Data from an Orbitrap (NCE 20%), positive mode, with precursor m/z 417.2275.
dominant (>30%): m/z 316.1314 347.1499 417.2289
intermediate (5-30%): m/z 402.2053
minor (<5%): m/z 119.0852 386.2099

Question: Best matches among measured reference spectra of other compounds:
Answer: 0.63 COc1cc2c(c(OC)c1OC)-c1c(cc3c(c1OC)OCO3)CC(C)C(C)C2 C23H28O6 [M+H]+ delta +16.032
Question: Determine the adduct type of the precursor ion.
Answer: [M+H]+
Question: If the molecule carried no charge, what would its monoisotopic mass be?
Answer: 416.2199
Question: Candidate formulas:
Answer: C24H32O6 (+0.8 ppm), C15H26F2N10O2 (-1.4 ppm), C18H33F4N2O2P (-3.3 ppm), C18H33N4O5P (+3.3 ppm), C15H37N4O5PS (-4.8 ppm); 50 CHNOPSFCl formulas within 5 ppm
Question: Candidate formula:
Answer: C24H32O6
Question: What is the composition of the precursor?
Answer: C24H33O6+
Question: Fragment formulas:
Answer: 402.2053 C23H30O6+, 386.2099 C23H30O5+, 347.1499 C19H23O6+, 316.1314 C18H20O5+
Question: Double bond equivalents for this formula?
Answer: 9
Question: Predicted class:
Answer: Tannins / Hydrolyzable tannins
Question: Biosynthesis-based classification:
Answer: Shikimates and Phenylpropanoids; Lignans
Question: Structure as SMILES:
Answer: COc1cc2c(c(OC)c1OC)-c1c(cc(OC)c(OC)c1OC)CC(C)C(C)C2
Question: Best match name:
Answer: schisandrin A
Question: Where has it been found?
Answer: Schisandra chinensis, Schisandra rubriflora, Schisandra sphenanthera and others
